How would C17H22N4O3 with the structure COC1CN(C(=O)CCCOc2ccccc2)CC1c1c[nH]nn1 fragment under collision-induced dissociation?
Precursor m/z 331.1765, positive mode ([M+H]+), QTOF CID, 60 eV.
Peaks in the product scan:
| m/z (Th) | Intensity | annotation |
| ----- | ----- | ----- |
| 65.039 | 31 | C5H5+ |
| 67.042 | 20 | C4H5N+ |
| 77.038 | 32 | C6H5+ |
| 80.050 | 100 | C5H6N+ |
| 82.065 | 33 | C5H8N+ |
| 92.049 | 69 | C6H6N+ |
| 107.049 | 39 | C7H7O+ |
| 121.029 | 70 | C7H5O2+ |
Ion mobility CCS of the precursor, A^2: 181.9
